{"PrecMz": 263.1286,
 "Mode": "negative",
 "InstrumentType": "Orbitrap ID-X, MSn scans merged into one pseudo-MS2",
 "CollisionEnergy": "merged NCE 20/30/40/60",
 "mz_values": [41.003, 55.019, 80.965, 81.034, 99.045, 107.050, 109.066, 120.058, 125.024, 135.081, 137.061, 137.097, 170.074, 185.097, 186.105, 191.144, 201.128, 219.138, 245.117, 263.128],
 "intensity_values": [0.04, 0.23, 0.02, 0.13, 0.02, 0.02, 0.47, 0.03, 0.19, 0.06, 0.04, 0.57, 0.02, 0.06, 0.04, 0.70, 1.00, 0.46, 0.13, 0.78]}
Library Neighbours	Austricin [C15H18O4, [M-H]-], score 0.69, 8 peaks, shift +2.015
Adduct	[M-H]-
Formula	C15H20O4
Precursor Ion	C15H19O4-
Fragments	245.117 C15H17O3-; 219.138 C14H19O2-; 201.128 C14H17O-; 191.144 C13H19O-; 186.105 C13H14O-; 185.097 C13H13O-
Neutral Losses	H2O (water) to 245.117; CO2 (carbon dioxide) to 219.138
Np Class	Terpenoids > Sesquiterpenoids
Smiles	CC1=CCCC(C)C(=O)CC2=C(C)C(=O)OC2(O)C1
Name	(9E)-11a-hydroxy-3,6,10-trimethyl-6,7,8,11-tetrahydro-4H-cyclodeca[b]furan-2,5-dione
